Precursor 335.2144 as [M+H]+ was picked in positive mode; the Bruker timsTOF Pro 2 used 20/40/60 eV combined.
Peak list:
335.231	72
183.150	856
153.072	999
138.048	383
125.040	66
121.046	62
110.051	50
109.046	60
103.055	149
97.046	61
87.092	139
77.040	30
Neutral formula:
C19H27FN2O2
Output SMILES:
C(=O)(C1CCCC1)N1CCC(NC(C)c2ccc(F)c(OC)c2)C1
